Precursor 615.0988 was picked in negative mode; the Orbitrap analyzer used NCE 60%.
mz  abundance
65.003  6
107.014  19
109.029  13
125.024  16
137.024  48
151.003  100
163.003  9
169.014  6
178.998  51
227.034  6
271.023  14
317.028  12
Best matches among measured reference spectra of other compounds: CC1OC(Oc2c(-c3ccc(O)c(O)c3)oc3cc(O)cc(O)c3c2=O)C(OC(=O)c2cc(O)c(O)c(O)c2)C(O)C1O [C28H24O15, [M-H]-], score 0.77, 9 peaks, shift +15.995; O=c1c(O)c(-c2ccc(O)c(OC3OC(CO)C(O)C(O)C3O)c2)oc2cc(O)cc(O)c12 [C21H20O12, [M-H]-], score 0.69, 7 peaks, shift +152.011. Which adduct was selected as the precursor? [M-H]-. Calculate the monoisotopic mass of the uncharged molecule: 616.1064. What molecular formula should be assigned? C28H24O16. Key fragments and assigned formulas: 178.998 C8H3O5-; 151.003 C7H3O4-; 137.024 C7H5O3-. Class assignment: Phenylpropanoids and polyketides > Flavonoids > Flavonoid glycosides. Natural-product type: Shikimates and Phenylpropanoids / Flavonoids. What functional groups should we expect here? ester, phenol, alcohol, glycoside, benzene ring. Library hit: Gallomyricitrin. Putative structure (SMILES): CC1OC(Oc2c(-c3cc(O)c(O)c(O)c3)oc3cc(O)cc(O)c3c2=O)C(OC(=O)c2cc(O)c(O)c(O)c2)C(O)C1O. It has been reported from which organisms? Phedimus selskianus, Morella rubra.
